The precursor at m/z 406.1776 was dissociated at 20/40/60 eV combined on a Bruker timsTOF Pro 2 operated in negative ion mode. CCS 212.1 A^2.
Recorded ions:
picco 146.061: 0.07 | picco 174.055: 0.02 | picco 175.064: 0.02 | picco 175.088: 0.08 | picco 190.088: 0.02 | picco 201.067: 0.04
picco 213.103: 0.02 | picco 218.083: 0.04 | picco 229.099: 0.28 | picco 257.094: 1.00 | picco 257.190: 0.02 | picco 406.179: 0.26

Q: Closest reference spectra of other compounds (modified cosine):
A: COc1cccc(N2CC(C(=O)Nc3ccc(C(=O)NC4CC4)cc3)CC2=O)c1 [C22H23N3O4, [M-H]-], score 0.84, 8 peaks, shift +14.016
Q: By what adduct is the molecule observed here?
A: [M-H]-
Q: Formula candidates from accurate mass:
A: C23H25N3O4 (+0.9 ppm), C14H32Cl2FN5O3 (-4.3 ppm), C22H28F2NO2P (+5.7 ppm), C24H23F2N3O (+9.7 ppm); 105 CHNOPSFCl formulas within 10 ppm
Q: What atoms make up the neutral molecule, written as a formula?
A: C23H25N3O4
Q: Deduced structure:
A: COc1ccc(C)cc1N1CC(C(=O)Nc2cccc(C(=O)NC3CC3)c2)CC1=O
